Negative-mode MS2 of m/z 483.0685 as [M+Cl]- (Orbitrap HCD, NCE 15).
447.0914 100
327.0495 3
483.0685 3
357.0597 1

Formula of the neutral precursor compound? C21H20O11. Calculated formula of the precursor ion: C21H20ClO11-. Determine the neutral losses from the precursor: ClH (hydrogen chloride) to 447.0914. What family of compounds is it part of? Flavonoid glycosides. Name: Orientin. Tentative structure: O=c1cc(-c2ccc(O)c(O)c2)oc2c(C3OC(CO)C(O)C(O)C3O)c(O)cc(O)c12. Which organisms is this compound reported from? Passiflora incarnata, Vitex polygama, Trollius chinensis, Retama sphaerocarpa and others.
